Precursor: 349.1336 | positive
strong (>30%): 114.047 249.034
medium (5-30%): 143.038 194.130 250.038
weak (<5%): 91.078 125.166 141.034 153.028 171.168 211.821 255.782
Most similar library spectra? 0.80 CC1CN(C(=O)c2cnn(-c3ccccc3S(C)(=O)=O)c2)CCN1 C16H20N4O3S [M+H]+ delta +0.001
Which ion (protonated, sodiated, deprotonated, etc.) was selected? [M+H]+
Possible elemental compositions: C16H20N4O3S (+2.0 ppm), C11H27Cl2N4O2P (+4.2 ppm), C8H25ClN8OS2 (-5.2 ppm), C15H24O7S (+5.9 ppm), C18H21ClN2O3 (+6.5 ppm); 88 CHNOPSFCl formulas within 10 ppm
Proposed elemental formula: C16H20N4O3S
Identify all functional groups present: amide, sulfone, primary amine, benzene ring, piperidine, pyrazole
Structure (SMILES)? CS(=O)(=O)c1ccccc1-n1cc(C(=O)N2CCCC(N)C2)cn1
Which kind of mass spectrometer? Bruker timsTOF Pro 2
Collision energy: 40 eV
CCS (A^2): 198.0
